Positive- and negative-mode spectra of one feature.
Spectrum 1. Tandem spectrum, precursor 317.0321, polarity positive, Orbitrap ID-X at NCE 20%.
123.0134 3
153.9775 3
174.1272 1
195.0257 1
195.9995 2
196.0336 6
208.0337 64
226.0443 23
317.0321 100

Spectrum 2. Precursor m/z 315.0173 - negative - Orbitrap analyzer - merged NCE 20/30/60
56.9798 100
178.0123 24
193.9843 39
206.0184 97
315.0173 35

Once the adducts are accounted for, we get 316.0248 from 317.0321 as [M+H]+; 316.0246 from 315.0173 as [M-H]-.
{"formula": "C14H9FN4S2", "fragments": "from the [M+H]+ precursor, 208.0337 C9H7FN3S+, 196.0336 C8H7FN3S+, 153.9775 C6H4NS2+", "smiles": "Fc1ccc(-c2nnc3n2N=C(c2cccs2)CS3)cc1"}
